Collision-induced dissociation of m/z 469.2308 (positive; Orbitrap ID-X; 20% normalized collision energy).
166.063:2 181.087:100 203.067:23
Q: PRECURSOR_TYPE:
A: [M+H]+
Q: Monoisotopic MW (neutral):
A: 468.2224
Q: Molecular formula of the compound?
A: C27H30F2N2O3
Q: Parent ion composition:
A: C27H31F2N2O3+
Q: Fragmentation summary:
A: 203.067 C13H9F2+; 181.087 C10H13O3+
Q: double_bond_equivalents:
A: 13
Q: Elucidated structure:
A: COc1ccc(CN2CCN(C(c3ccc(F)cc3)c3ccc(F)cc3)CC2)c(OC)c1OC
Q: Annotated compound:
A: lomerizine
